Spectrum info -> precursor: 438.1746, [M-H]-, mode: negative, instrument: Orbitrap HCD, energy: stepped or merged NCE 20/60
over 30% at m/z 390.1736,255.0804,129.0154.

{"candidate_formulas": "C23H23F2N5O2 (-0.2 ppm), C24H27FN3O2P (-1.4 ppm), C22H30FNO5S (-2.3 ppm), C20H30ClN5O2S (+2.3 ppm); 77 CHNOPSFCl formulas within 5 ppm", "formula": "C23H23F2N5O2", "precursor_ion": "C23H22F2N5O2-", "fragments": "390.1736 C22H21FN5O-; 129.0154 C6H3F2O-", "smiles": "CN1CCN(c2ccc(-c3cccc(NC(=O)COc4ccc(F)cc4F)c3)nn2)CC1"}
